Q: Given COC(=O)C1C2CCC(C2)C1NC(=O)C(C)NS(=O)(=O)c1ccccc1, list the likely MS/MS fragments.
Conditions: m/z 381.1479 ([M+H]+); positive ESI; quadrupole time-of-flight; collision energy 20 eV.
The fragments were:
121.065 21 C8H9O+
138.092 28 C8H12NO+
139.076 7 C8H11O2+
141.001 2 C6H5O2S+
166.087 21 C9H12NO2+
184.043 51 C8H10NO2S+
321.127 2 C16H21N2O3S+
349.122 100 C17H21N2O4S+
381.149 6 C18H25N2O5S+
CCS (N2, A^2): 190.1
